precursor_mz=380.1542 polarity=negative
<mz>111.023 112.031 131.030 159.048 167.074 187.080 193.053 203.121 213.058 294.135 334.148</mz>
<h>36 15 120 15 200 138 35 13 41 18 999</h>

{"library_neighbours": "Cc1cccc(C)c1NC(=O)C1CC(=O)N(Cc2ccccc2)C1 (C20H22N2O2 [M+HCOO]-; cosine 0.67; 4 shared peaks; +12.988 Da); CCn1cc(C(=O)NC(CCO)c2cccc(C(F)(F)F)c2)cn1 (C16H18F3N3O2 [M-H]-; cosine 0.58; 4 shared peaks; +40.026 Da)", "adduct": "[M+HCOO]-", "neutral_mass": "335.1558", "candidate_formulas": "C16H19F2N5O (+0.7 ppm), C12H26N5O2PS (+4.5 ppm), C15H23F2NO5 (+4.7 ppm); 37 CHNOPSFCl formulas within 10 ppm", "formula": "C16H19F2N5O", "fragments": "334.148 C16H18F2N5O-, 187.080 C7H9F2N4-, 167.074 C7H8FN4-", "neutral_losses": "CH2O2 (formic acid from the adduct) to 334.148", "smiles": "Cc1cccc(CNC(=O)CN2CCn3c(nnc3C(F)F)C2)c1", "instrument": "Bruker timsTOF Pro 2", "collision_energy": "stepped 20/40/60 eV", "ccs": "197.4"}
